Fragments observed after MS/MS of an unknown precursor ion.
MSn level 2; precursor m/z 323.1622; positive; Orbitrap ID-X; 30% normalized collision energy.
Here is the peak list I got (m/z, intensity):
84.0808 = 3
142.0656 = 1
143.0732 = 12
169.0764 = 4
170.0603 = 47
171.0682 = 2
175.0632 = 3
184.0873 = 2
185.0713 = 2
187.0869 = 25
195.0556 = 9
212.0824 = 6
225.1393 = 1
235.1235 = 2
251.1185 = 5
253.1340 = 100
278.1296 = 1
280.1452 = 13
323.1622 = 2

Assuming [M+H]+, subtracting the adduct gives 323.1622 - 1.0073 = 322.1549 Da for the neutral.
We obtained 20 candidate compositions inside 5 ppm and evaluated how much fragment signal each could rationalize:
C9H20ClFN10 +1.3 ppm, 97%
C14H19FN6O2 -1.3 ppm, 94%
C17H18N6O +2.2 ppm, 99%
Parsimony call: C17H18N6O (+2.2 ppm, RDBE 12) beats C9H20ClFN10, which covers the fragments equally but needs more heteroatom kinds.
Observed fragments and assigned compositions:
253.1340 C16H17N2O+, loss of CH2N4
251.1185 C16H15N2O+, loss of CH4N4
195.0556 C12H7N2O+, loss of C5H12N4
187.0869 C11H11N2O+, loss of C6H8N4
170.0603 C11H8NO+, loss of C6H11N5
169.0764 C11H9N2+, loss of C6H10N4O
143.0732 C10H9N+, loss of C7H10N5O
Structural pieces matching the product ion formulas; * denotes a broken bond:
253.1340 *C1(NC(=O)c2ccc3nccc(C)c3c2)CCCC1
251.1185 *C1(NC(=O)c2ccc3nccc(C)c3c2)CCCC1
187.0869 *NC(=O)c1ccc2nccc(C)c2c1
170.0603 *C(=O)c1ccc2nccc(C)c2c1
Confirmed: c1c(C(=O)NC2(c3nn[nH]n3)CCCC2)ccc2nccc(C)c12 (C17H18N6O).
